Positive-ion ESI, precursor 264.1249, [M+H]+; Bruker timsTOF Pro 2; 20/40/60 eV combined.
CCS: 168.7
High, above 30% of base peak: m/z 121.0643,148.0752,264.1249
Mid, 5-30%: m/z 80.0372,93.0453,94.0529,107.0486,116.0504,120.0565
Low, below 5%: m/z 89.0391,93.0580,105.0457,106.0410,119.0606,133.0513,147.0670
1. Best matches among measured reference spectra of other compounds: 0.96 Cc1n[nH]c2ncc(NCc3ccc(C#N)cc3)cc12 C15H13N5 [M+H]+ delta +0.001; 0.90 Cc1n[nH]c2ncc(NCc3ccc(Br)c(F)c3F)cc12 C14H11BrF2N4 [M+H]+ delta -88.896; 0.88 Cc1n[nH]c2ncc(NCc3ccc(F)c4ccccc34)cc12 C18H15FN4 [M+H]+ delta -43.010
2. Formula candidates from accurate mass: C15H13N5 (+2.0 ppm), C12H14FN5O (-2.3 ppm), C11H19ClFN3O (-9.3 ppm); 13 CHNOPSFCl formulas within 10 ppm
3. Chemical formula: C15H13N5
4. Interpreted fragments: 148.0752 C7H8N4+; 120.0565 C6H6N3+; 116.0504 C8H6N+
5. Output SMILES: Cc1n[nH]c2ncc(NCc3cccc(C#N)c3)cc12
6. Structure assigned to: 3-[({3-methyl-1H-pyrazolo[3,4-b]pyridin-5-yl}amino)methyl]benzonitrile
